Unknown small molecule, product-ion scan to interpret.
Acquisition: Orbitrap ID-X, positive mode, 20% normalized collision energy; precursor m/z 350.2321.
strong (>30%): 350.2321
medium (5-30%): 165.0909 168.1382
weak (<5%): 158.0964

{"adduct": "[M+H]+", "formula": "C20H31NO4", "smiles": "COc1ccc(CCOC2CCCCC2N2CCC(O)C2)cc1OC", "name": "Vernakalant"}
